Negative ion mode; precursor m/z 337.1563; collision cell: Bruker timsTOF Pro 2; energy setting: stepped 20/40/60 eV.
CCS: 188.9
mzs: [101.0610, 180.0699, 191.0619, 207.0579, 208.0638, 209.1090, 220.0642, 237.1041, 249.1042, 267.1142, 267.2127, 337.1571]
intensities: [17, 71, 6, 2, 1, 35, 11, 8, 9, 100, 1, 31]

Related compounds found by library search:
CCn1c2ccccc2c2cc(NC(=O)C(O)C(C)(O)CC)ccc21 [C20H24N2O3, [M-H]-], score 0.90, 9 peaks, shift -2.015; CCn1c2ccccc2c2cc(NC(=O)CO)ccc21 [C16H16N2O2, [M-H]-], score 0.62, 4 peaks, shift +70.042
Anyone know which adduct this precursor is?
[M-H]-
Formula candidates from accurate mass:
C20H22N2O3 (+1.6 ppm), C16H26F3O2P (+3.9 ppm), C14H23N6O2P (+4.6 ppm), C14H24F2N2O5 (-5.2 ppm); 45 CHNOPSFCl formulas within 10 ppm
Formula:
C20H22N2O3
Molecular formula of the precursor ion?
C20H21N2O3-
Formula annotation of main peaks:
267.1142 C16H15N2O2-, 209.1090 C14H13N2-, 180.0699 C12H8N2-
Give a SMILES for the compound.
CCn1c2ccccc2c2cc(NC(=O)C(O)C3(O)CCC3)ccc21
